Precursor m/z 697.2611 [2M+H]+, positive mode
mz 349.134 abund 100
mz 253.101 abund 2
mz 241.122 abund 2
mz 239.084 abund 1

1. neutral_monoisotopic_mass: 348.1256
2. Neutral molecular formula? C16H20N4O3S
3. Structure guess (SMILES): CN(C)S(=O)(=O)c1cccc2c1CCN(C(=O)Cn1ccnc1)C2
4. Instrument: Bruker timsTOF Pro 2
5. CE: stepped 20/40/60 eV
6. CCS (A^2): 243.8
